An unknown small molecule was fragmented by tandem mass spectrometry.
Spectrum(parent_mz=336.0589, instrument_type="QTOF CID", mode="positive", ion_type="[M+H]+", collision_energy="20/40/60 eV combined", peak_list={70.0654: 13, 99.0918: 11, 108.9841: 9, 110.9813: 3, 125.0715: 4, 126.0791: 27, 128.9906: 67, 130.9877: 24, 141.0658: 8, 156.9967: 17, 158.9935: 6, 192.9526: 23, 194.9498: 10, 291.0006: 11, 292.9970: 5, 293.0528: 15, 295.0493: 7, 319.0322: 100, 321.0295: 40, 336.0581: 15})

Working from [M+H]+: M = 336.0589 - 1.0073 = 335.0516 Da.
96 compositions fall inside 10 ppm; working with C12H15ClFN3O3S (+2.9 ppm; RDBE 6).
Main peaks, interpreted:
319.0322 C12H13ClFN2O3S+, loss of ammonia (H3N)
293.0528 C11H15ClFN2O2S+, loss of isocyanic acid (CHNO)
192.9526 C6H3ClFO2S+, loss of C6H13N3O
128.9906 C6H3ClF+, loss of C6H13N3O3S
126.0791 C6H10N2O+, loss of C6H6ClFNO2S
Fragmentation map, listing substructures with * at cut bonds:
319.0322 *C(=O)N1CCCN(S(=O)(=O)c2cc(F)ccc2Cl)CC1
293.0528 *N1CCCN(S(=O)(=O)c2cc(F)ccc2Cl)CC1
192.9526 *S(=O)(=O)c1cc(F)ccc1Cl
128.9906 *c1cc(F)ccc1Cl
Assigned: 4-(2-chloro-5-fluorobenzenesulfonyl)-1,4-diazepane-1-carboxamide / C12H15ClFN3O3S / NC(=O)N1CCCN(S(=O)(=O)c2cc(F)ccc2Cl)CC1
